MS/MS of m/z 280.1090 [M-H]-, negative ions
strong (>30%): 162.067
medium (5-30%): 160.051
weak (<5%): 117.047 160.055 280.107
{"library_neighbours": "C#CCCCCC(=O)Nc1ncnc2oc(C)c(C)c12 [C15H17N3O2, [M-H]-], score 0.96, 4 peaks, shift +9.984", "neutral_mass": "281.1164", "formula": "C16H15N3O2", "smiles": "C(=O)(Nc1ncnc2oc(C)c(C)c12)c1ccccc1C", "instrument": "Bruker timsTOF Pro 2", "collision_energy": "40 eV", "ccs": "167.2"}
